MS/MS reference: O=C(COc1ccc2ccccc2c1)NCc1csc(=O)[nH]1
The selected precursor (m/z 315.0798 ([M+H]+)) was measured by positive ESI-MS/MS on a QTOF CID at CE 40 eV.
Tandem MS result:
157.065   100 <C11H9O+>; 129.070   83 <C10H9+>; 114.001   75 <C4H4NOS+>; 127.054   61 <C10H7+>; 145.065   51 <C10H9O+>; 70.029   30 <C3H4NO+>; 185.058   9 <C12H9O2+>; 144.058   8 <C10H8O+>; 115.054   6 <C9H7+>; 109.045   4; 111.056   3; 100.021   3; 83.060   3; 155.062   3; 128.017   2; 144.054   2.
CCS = 164.9
